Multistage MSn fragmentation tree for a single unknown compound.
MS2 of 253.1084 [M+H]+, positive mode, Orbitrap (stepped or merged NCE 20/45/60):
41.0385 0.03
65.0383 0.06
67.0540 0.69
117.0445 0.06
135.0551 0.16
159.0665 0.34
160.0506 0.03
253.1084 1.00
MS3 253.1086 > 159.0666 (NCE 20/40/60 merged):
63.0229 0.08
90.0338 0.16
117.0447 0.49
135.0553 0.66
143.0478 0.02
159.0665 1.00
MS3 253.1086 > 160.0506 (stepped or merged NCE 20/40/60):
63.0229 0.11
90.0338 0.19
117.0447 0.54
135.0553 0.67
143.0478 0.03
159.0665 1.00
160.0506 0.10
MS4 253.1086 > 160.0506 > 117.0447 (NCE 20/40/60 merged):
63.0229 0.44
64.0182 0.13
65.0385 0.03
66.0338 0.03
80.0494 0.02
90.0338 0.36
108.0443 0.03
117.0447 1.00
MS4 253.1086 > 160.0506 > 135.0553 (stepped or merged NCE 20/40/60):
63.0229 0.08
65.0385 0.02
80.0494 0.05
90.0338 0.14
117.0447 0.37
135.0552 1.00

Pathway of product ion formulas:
C14H13N4O+ -(C6H6O)-> C8H7N4+
Which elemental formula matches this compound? C14H12N4O. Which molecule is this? 5-(cyclopent-3-en-1-yl)-3-{1H-pyrrolo[3,2-c]pyridin-4-yl}-1,2,4-oxadiazole. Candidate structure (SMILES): C1=CCC(c2nc(-c3nccc4[nH]ccc34)no2)C1.
